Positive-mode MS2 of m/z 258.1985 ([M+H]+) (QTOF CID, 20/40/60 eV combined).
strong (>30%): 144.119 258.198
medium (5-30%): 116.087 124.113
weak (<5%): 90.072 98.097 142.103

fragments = 144.119 C8H15FN+; 124.113 C8H14N+; 116.087 C6H11FN+
formula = C13H24FN3O
rdbe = 3
groups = amide; tertiary amine; piperidine; pyrrolidine
smiles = C(F)CCN1CCC(N2CCCC2C(N)=O)CC1
